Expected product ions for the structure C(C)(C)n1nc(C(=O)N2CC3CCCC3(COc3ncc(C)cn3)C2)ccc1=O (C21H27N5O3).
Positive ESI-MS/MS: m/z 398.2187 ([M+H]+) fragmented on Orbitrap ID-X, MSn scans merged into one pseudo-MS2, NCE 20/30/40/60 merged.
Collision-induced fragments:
40.0182;74 53.0021;136 56.0494;64
65.0385;89 67.0289;311 68.0130;53
77.0384;35 79.0541;188 91.0541;128
95.0239;85 107.0854;99 111.0552;507
113.0344;241 123.0187;272 124.1119;332
141.0293;283 165.0657;288 183.0763;237
246.1236;1000 288.1707;350
